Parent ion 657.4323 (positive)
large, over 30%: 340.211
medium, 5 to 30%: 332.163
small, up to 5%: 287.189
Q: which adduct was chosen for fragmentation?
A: [2M+Na]+
Q: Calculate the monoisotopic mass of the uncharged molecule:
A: 317.2216
Q: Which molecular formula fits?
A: C17H27N5O
Q: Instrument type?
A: Bruker timsTOF Pro 2
Q: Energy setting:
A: stepped 20/40/60 eV
Q: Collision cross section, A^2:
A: 245.7
